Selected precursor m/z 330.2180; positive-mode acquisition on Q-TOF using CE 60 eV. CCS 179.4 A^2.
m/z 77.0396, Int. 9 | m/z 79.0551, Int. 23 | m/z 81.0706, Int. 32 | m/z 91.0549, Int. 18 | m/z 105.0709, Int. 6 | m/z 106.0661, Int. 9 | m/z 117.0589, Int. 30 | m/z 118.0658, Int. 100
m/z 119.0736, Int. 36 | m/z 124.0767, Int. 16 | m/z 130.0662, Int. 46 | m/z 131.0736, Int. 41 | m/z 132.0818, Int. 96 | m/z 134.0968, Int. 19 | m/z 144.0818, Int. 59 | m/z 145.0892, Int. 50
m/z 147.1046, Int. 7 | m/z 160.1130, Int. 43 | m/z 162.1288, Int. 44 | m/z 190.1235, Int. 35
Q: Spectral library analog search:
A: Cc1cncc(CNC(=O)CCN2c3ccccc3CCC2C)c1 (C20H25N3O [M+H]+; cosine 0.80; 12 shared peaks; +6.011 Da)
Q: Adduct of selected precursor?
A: [M+H]+
Q: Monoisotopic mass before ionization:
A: 329.2103
Q: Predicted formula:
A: C19H27N3O2
Q: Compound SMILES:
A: CC(NC(=O)N1CCCC2CC21)c1ccccc1N1CCOCC1
